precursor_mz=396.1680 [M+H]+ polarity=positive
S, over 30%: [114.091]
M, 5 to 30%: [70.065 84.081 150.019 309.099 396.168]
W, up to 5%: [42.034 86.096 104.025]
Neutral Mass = 395.1594
Candidate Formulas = C17H22FN5O5 (+0.6 ppm), C15H30ClF3NO3P (+0.8 ppm), C20H21N5O4 (+3.5 ppm); 48 CHNOPSFCl formulas within 5 ppm
Formula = C20H21N5O4
Fragments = 309.099 C16H13N4O3+, 150.019 C7H4NO3+, 114.091 C6H12NO+, 84.081 C5H10N+, 70.065 C4H8N+
Name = IRAK-1-4 Inhibitor I
Smiles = O=C(Nc1nc2ccccc2n1CCN1CCOCC1)c1cccc([N+](=O)[O-])c1
Instrument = Orbitrap ID-X
Collision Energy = stepped or merged NCE 20/30/60
